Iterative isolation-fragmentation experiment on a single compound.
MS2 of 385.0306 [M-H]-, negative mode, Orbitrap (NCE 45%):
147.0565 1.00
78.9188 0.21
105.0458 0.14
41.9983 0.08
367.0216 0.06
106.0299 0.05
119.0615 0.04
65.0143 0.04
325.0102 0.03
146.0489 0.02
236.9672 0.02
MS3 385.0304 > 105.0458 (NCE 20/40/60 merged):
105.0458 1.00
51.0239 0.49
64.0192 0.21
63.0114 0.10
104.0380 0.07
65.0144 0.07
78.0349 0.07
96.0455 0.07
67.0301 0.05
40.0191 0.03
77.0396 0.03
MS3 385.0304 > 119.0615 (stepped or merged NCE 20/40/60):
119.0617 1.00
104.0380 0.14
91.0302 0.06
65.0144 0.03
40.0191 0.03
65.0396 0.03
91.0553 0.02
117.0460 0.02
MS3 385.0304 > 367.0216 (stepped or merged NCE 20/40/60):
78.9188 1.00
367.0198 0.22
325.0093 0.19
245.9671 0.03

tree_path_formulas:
C17H14BrN4O2- -(C11H9BrN2O2)-> C6H5N2-
C17H14BrN4O2- -(C10H7BrN2O2)-> C7H7N2-
C17H14BrN4O2- -(H2O)-> C17H12BrN4O-
1. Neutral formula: C17H15BrN4O2
2. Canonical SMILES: CC(=NNC(=O)c1cc(-c2ccc(C)o2)[nH]n1)c1ccc(Br)cc1
